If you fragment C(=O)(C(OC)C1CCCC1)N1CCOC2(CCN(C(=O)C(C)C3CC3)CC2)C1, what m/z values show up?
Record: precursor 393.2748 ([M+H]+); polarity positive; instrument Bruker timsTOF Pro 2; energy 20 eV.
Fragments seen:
m/z 393.276 100.0% C22H37N2O4+, 297.218 26.4% C16H29N2O3+, 323.197 23.6% C17H27N2O4+, 253.192 10.2% C14H25N2O2+, 113.097 9.7% C7H13O+, 183.113 7.6% C9H15N2O2+, 361.250 4.2% C21H33N2O3+, 81.070 3.4% C6H9+, 291.171 2.6% C16H23N2O3+, 265.192 2.4% C15H25N2O2+, 375.265 2.3% C22H35N2O3+, 96.081 2.2% C6H10N+, 192.139 2.0% C12H18NO+
Ion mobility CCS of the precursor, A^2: 201.3
